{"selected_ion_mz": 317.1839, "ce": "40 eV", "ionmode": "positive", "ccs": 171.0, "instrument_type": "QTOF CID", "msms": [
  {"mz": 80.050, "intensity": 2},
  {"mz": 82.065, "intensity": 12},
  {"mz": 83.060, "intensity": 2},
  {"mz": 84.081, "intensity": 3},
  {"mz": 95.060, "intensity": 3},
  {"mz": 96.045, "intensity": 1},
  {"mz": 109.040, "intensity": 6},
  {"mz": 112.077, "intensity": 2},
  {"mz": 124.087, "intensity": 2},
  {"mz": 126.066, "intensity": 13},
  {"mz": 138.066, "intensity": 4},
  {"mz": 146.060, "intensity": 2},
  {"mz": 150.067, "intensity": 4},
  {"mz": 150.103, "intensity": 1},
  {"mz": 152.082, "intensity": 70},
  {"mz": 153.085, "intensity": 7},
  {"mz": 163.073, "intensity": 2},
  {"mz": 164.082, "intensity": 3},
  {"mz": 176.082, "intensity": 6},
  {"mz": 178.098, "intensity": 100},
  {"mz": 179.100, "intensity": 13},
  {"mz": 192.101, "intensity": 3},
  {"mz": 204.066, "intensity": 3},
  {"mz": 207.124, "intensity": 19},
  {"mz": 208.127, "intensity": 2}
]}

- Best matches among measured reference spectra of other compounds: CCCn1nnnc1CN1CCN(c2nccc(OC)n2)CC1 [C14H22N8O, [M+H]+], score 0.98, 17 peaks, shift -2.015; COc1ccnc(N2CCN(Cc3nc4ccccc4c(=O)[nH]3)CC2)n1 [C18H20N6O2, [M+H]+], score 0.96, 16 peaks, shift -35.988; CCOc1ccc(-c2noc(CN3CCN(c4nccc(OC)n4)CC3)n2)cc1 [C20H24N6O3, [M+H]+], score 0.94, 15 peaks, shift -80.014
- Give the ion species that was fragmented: [M+H]+
- Formula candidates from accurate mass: C14H20N8O (+1.9 ppm), C10H25FN4O6 (+2.6 ppm), C9H20F4N8 (+6.1 ppm), C11H24N8OS (-8.7 ppm); 24 CHNOPSFCl formulas within 10 ppm
- Suggest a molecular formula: C14H20N8O
- Fragment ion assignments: 207.124 C10H15N4O+; 178.098 C9H12N3O+; 152.082 C7H10N3O+
- What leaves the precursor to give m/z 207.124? C4H6N4
- Annotated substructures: methoxy, tertiary amine, piperazine, pyrimidine
- Structure, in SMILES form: COc1ccnc(N2CCN(Cc3nnnn3C3CC3)CC2)n1
